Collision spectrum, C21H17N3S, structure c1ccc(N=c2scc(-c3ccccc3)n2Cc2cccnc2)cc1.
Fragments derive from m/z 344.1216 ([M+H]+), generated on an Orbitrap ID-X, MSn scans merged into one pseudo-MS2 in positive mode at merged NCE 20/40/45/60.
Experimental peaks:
65.0385 169
91.0543 102
92.0494 197
104.0495 411
108.0028 57
134.0186 114
148.0216 60
149.0170 124
149.0294 269
150.0246 99
195.0917 107
223.0453 110
224.0531 92
251.0638 999
252.0715 805
344.1214 664
